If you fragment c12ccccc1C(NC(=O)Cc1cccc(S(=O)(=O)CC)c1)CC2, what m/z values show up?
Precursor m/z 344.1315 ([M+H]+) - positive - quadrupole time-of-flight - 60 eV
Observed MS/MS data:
+++ (> 30 %)	115.0547 117.0703
++ (5–30 %)	90.0466 91.0547 155.0168 183.0486
+ (≤ 5 %)	89.0394 109.0113 118.0414
CCS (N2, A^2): 180.6
